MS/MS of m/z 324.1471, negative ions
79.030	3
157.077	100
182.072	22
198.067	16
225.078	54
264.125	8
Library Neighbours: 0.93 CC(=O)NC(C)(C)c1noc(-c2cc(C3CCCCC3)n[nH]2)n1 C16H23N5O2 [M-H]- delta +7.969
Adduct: [M-H]-
Neutral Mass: 325.1539
Candidate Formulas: C17H19N5O2 (+1.5 ppm), C9H24ClN9S (-6.2 ppm), C15H29Cl2NO2 (-9.7 ppm); 31 CHNOPSFCl formulas within 10 ppm
Formula: C17H19N5O2
Precursor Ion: C17H18N5O2-
Groups: amide; benzene ring; pyrazole
Name: N-{2-[5-(4-methyl-3-phenyl-1H-pyrazol-5-yl)-1,2,4-oxadiazol-3-yl]propan-2-yl}acetamide
Smiles: CC(=O)NC(C)(C)c1noc(-c2[nH]nc(-c3ccccc3)c2C)n1
Instrument: Bruker timsTOF Pro 2
Collision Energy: 40 eV
Ccs: 186.6
